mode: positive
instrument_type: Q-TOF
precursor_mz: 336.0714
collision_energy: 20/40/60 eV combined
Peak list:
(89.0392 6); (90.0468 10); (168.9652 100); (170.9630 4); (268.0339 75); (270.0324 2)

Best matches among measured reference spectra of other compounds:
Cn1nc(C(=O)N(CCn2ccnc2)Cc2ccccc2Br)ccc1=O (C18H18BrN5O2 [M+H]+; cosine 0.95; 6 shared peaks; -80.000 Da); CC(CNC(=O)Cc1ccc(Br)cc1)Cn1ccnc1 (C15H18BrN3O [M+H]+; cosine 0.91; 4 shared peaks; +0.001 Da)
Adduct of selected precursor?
[M+H]+
Empirical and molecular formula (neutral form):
C15H18BrN3O
Assigned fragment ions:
268.0339 C12H15BrNO+; 168.9652 C7H6Br+; 90.0468 C7H6+
What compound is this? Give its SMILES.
CCC(=O)N(CCn1ccnc1)Cc1ccccc1Br
